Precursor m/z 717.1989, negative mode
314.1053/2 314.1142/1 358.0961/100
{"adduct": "[2M-H]-", "formula": "C18H18ClN3O3", "instrument": "Bruker timsTOF Pro 2", "collision_energy": "20 eV", "ccs": "261.6"}
